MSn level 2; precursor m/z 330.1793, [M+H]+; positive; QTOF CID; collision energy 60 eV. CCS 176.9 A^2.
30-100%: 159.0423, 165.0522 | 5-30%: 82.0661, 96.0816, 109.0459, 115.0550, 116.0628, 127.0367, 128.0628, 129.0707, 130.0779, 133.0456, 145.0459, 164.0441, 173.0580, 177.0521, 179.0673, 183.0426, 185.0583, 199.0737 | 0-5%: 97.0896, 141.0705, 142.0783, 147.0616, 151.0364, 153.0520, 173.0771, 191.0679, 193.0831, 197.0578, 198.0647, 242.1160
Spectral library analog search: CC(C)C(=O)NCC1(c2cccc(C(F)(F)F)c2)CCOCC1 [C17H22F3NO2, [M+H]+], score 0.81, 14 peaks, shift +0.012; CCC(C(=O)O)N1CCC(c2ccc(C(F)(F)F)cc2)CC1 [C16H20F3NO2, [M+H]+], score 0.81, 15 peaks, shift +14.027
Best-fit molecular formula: C16H22F3N3O
Notes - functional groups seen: tertiary amine, urea, benzene ring, piperidine, trifluoromethyl
Which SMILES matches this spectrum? CNC(=O)NCC1CCCN(C)C1c1ccc(C(F)(F)F)cc1
